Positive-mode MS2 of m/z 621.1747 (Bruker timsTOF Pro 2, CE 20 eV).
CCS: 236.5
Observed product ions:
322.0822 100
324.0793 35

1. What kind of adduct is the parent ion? [2M+Na]+
2. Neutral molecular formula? C14H18ClNO4
